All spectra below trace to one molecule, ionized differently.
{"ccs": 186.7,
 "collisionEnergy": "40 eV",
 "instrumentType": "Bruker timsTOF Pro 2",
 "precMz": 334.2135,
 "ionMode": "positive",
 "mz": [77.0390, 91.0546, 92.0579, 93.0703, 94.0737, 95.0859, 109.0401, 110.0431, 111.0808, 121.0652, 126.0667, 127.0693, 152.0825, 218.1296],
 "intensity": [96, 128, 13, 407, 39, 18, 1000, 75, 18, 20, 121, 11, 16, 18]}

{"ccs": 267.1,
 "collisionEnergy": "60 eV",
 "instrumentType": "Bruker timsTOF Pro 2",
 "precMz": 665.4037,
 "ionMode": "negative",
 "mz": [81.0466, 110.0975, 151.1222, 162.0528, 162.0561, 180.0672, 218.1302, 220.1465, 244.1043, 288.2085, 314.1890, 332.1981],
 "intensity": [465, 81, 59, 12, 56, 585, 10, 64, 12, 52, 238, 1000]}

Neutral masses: 333.2062 from 334.2135 as [M+H]+, 333.2055 from 665.4037 as [2M-H]-.
Formula: C18H27N3O3
Key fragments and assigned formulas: from the [2M-H]- precursor, 332.1981 C18H26N3O3-, 314.1890 C18H24N3O2-, 180.0672 C9H10NO3-, 110.0975 C7H12N-, 81.0466 C4H5N2-
Annotation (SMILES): CCC(CC)n1nc(C)cc1C(=O)NC1CC2CC(C(=O)O)CC21
